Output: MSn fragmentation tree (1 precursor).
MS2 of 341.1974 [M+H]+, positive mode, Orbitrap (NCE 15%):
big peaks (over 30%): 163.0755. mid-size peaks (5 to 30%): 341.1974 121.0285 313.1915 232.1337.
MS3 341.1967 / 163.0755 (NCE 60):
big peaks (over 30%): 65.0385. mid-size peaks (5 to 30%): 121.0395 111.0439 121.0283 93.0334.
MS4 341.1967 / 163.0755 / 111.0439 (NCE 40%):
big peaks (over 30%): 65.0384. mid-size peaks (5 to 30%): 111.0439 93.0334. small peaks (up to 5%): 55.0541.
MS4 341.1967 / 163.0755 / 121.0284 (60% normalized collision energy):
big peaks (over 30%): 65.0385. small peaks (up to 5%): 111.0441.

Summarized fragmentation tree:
C19H25N4O2+, minus C9H14N4 gives C10H11O2+, minus C4H4 gives C6H7O2+
C19H25N4O2+, minus C9H14N4 gives C10H11O2+, minus C3H6 gives C7H5O2+
Molecular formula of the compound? C19H24N4O2
Best-matching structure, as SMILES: CC(C)Oc1ccc(C(=O)N2CCC(n3cc(C4CC4)nn3)C2)cc1
